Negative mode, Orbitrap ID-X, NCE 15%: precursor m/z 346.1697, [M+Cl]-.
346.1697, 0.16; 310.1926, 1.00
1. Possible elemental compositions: C11H27ClFN7 (+0.8 ppm), C19H25N3O (+1.7 ppm), C16H26FN3O2 (-1.9 ppm); 8 CHNOPSFCl formulas within 5 ppm
2. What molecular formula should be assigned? C19H25N3O
3. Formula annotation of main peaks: 310.1926 C19H24N3O-
4. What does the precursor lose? ClH (hydrogen chloride) to 310.1926
5. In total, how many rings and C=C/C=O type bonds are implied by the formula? 9
6. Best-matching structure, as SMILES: O=C(C1CCCCC1)N1CCCC(c2nc3ccccc3[nH]2)C1
